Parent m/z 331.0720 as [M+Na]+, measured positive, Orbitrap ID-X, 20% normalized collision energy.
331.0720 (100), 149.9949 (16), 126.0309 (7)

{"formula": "C17H13ClN4", "precursor_ion": "C17H13ClN4Na+", "fragments": "149.9949 C5H4ClN2Na+, 126.0309 C7H5NNa+", "rdbe": "13", "groups": "benzene ring, pyridine, aryl chloride", "smiles": "c1(C(=NNc2ccc(Cl)cn2)c2ccccn2)ccccc1", "name": "JIB 04"}
